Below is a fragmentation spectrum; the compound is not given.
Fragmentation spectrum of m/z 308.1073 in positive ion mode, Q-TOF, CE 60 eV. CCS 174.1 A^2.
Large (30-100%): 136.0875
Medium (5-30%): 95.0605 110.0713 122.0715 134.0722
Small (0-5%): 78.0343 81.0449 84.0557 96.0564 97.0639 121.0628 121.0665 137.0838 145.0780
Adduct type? [M+H]+
Neutral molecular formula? C14H17N3O3S
Top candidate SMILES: Cc1cccc(OCc2nnc3n2CCS(=O)(=O)CC3)c1
